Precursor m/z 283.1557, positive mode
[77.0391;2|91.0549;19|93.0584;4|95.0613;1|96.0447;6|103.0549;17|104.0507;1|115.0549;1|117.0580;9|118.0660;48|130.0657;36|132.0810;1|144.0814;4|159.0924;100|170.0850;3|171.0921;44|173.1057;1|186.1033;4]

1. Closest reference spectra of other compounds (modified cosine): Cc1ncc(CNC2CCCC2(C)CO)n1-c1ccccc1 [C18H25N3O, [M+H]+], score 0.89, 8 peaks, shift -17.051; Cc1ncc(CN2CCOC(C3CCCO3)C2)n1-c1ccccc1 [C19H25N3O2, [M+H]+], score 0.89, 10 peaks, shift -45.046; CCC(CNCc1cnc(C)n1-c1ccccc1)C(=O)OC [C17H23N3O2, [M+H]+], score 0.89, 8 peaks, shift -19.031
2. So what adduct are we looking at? [M+H]+
3. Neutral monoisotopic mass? 282.1481
4. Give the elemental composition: C16H18N4O
5. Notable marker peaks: 77.0391 = phenyl
6. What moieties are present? secondary amine; benzene ring; imidazole
7. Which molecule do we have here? [(3-methyl-1,2-oxazol-4-yl)methyl][(2-methyl-1-phenyl-1H-imidazol-5-yl)methyl]amine
8. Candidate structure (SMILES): Cc1nocc1CNCc1cnc(C)n1-c1ccccc1
9. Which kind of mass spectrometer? Bruker timsTOF Pro 2
10. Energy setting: 40 eV
11. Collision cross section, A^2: 165.0
